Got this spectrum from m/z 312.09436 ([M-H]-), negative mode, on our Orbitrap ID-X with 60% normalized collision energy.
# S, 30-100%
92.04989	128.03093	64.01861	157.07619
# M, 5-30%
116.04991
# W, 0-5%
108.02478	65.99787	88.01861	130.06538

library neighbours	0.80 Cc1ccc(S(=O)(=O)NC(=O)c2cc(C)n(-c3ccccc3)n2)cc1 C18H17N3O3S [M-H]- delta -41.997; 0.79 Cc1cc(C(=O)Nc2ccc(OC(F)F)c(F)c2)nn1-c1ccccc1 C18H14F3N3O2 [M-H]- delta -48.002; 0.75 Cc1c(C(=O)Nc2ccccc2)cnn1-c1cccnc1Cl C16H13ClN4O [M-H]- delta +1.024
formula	C17H13F2N3O
smiles	c1cccc(-n2ncc(C(=O)Nc3cc(F)cc(F)c3)c2C)c1
